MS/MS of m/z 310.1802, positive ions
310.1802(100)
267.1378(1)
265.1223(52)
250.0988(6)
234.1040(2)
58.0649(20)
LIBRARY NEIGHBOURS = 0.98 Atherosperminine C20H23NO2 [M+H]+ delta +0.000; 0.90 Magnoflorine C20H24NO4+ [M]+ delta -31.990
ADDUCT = [M]+
FORMULA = C20H24NO2+
FRAGMENTS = 265.1223 C18H17O2+; 250.0988 C17H14O2+; 58.0649 C3H8N+
CLASS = Alkaloids and derivatives / Aporphines
SMILES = COc1cc2c3c(c1OC)-c1ccccc1CC3[N+](C)(C)CC2
NAME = N-Methylnuciferine
INSTRUMENT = Orbitrap ID-X
COLLISION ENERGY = NCE 20%
